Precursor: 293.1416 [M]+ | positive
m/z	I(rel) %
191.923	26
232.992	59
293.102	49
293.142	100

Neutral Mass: 293.1416
Formula: C19H19NO2
Precursor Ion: C19H19NO2+
Instrument: Orbitrap ID-X
Collision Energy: NCE 20
